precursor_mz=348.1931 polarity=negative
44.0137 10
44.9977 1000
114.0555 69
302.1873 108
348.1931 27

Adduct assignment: [M+HCOO]-
Which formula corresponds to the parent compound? C17H25N3O2
Parent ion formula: C18H26N3O4-
Identify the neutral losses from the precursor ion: CH2O2 (formic acid from the adduct) to 302.1873
Q: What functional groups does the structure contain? alcohol, aniline nitrogen, urea, benzene ring, piperidine, pyrrolidine
Tentative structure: CC(O)CCNC(=O)Nc1ccccc1N1CC2CCC1C2
Instrument: Orbitrap ID-X
Energy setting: 15% (normalized)
